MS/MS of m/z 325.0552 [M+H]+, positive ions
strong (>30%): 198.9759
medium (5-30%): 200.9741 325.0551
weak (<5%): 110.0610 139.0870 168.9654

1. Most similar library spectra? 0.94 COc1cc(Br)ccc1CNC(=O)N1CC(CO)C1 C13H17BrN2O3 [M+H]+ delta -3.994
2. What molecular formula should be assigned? C14H17BrN2O2
3. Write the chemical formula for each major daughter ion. 198.9759 C8H8BrO+, 168.9654 C7H6Br+, 139.0870 C7H11N2O+, 110.0610 C6H8NO+
4. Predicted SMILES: COc1cc(Br)ccc1CNC(=O)N1CC2(CC2)C1
5. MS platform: Bruker timsTOF Pro 2
6. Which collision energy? 20 eV
7. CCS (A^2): 170.2
